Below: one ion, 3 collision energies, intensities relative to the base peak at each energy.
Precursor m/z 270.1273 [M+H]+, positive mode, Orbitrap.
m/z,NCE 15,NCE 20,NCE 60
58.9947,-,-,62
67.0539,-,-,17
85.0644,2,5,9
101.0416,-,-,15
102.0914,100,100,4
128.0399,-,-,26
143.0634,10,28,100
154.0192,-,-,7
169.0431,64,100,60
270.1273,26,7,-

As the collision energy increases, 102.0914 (C5H12NO+) gives way to 143.0634 (C6H11N2S+) as the dominant ion.
1. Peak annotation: 169.0431 C7H9N2OS+, 143.0634 C6H11N2S+, 128.0399 C5H8N2S+, 102.0914 C5H12NO+, 67.0539 C5H7+
2. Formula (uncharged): C12H19N3O2S
3. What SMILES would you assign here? CCc1nc(NC(=O)NCC2CCCO2)sc1C
